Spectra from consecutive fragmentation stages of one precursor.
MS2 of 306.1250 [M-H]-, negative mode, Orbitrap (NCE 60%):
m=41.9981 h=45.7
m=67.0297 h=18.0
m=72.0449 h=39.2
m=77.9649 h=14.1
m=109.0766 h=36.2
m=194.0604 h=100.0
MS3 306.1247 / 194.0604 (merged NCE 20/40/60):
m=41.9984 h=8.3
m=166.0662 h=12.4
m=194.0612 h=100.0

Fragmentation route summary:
C18H16N3O2-, minus C5H8N2O gives C13H8NO-
1. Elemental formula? C18H17N3O2
2. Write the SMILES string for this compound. CNC(=O)CCNC(=O)c1ccccc1-c1ccccc1C#N
